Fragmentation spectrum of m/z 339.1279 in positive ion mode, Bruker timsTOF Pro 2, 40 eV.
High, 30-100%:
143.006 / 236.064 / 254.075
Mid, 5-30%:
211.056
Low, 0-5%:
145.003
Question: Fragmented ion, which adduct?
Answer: [M+H]+
Question: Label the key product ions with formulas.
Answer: 254.075 C13H14ClFNO+; 236.064 C13H12ClFN+; 143.006 C7H5ClF+
Question: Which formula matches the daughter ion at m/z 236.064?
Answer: C13H12ClFN+
Question: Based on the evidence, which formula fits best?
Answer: C17H20ClFN2O2
Question: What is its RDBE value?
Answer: 8
Question: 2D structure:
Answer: O=C(NC1CC1)C1CC2OCCC2N1Cc1cccc(F)c1Cl
